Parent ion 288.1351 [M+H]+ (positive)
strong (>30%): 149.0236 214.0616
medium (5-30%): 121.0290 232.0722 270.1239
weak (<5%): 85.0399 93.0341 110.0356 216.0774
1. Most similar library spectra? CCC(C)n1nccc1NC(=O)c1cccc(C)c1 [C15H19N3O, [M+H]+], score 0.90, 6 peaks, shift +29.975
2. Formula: C15H17N3O3
3. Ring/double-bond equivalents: 9
4. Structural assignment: CC(C)Cn1ccnc1NC(=O)c1ccc(C(=O)O)cc1
5. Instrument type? Bruker timsTOF Pro 2
6. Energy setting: 40 eV
7. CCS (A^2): 168.8
